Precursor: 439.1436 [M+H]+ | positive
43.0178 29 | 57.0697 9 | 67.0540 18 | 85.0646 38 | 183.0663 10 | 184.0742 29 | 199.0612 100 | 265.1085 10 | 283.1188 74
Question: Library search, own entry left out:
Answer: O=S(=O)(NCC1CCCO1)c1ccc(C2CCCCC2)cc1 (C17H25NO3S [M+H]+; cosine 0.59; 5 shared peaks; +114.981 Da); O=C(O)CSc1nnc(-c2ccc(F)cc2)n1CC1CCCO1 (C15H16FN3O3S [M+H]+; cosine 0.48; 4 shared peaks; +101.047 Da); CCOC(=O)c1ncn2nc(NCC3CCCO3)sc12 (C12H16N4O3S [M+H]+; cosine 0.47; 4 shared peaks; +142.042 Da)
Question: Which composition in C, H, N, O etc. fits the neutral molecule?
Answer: C22H22N4O4S
Question: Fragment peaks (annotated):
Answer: 85.0646 C5H9O+, 67.0540 C5H7+, 43.0178 C2H3O+
Question: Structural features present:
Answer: sulfone, methoxy, benzene ring
Question: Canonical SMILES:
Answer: COc1ccc(S(=O)(=O)c2c(N)n(CC3CCCO3)c3nc4ccccc4nc23)cc1
Question: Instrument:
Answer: Orbitrap ID-X
Question: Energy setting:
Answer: NCE 60%
